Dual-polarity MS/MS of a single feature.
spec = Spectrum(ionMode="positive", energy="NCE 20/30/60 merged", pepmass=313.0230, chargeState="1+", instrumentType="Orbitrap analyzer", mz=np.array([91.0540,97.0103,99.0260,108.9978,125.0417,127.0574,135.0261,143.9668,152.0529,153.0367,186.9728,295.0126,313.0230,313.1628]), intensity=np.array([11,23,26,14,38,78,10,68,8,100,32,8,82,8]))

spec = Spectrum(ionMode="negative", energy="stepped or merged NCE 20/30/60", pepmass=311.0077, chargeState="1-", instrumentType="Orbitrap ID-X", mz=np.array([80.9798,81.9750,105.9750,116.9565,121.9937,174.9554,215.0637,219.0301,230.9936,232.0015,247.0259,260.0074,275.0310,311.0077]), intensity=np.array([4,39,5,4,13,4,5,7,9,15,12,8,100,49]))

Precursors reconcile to 312.0157 from 313.0230 as [M+H]+, 312.0150 from 311.0077 as [M-H]-.
Q: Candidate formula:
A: C13H13ClN2OS2
Q: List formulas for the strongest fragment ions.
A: from the [M+H]+ precursor, 186.9728 C6H4ClN2OS+; 153.0367 C8H9OS+; 143.9668 C5H3ClNS+; 127.0574 C7H11S+; 125.0417 C7H9S+
Q: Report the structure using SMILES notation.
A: CCc1c(C(=O)NN=Cc2ccc(Cl)s2)csc1C
